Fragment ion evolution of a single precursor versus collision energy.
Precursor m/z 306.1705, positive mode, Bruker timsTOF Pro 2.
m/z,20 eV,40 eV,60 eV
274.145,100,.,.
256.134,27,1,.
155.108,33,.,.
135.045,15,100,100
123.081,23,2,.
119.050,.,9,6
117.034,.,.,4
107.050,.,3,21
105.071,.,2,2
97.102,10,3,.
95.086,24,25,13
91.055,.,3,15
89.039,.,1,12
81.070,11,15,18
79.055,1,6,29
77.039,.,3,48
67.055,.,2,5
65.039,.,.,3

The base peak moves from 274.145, C16H20NO3+, at the lowest energy to 135.045, C8H7O2+, at the highest.
1. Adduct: [M+H]+
2. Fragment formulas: 274.145 C16H20NO3+, 256.134 C16H18NO2+, 155.108 C9H15O2+, 135.045 C8H7O2+, 123.081 C8H11O+, 107.050 C7H7O+, 97.102 C7H13+, 95.086 C7H11+
3. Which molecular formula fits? C17H23NO4
4. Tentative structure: COC1CCCC(CC(=O)NCc2cccc(C(=O)O)c2)C1
